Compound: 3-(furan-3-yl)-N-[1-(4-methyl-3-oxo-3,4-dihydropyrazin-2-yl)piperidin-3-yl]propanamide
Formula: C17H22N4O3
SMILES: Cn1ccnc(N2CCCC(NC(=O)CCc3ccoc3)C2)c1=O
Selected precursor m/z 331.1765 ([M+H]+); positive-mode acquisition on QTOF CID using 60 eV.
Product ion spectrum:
81.0347 27 C5H5O+
84.0823 13 C5H10N+
111.0561 33 C5H7N2O+
126.0669 15 C5H8N3O+
138.0670 48 C6H8N3O+
150.0667 25 C7H8N3O+
164.0830 100 C8H10N3O+
192.1137 26 C10H14N3O+
Collision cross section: 173.5
